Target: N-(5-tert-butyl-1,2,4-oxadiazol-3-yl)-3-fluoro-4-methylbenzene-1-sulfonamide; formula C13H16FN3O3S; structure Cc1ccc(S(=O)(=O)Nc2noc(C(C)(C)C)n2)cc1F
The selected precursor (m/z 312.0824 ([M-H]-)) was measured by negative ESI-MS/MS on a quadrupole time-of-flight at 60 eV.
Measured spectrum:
# mz | RA
89.0390 | 632
109.0455 | 1000
125.0411 | 71
149.0517 | 34
173.0068 | 37
213.0129 | 49
Collision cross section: 172.8
